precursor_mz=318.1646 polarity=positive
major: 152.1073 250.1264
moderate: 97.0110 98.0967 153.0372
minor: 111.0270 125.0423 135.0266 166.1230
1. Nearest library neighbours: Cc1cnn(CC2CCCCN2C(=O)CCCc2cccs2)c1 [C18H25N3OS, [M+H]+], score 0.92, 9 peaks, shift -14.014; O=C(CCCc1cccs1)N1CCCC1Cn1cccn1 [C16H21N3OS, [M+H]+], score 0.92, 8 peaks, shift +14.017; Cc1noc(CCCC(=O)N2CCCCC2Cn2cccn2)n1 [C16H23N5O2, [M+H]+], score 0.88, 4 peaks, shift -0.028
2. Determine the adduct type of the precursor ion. [M+H]+
3. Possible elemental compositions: C16H28ClNOS (-2.2 ppm), C17H23N3OS (+3.6 ppm), C11H23ClF3N5 (-6.6 ppm), C12H23F4N3S (+7.7 ppm); 30 CHNOPSFCl formulas within 10 ppm
4. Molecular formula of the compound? C17H23N3OS
5. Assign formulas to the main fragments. 250.1264 C14H20NOS+; 152.1073 C9H14NO+; 98.0967 C6H12N+
6. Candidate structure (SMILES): O=C(CCCc1cccs1)N1CCCCC1Cn1cccn1
7. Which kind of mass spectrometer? Bruker timsTOF Pro 2
8. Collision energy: 40 eV
9. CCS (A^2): 169.6
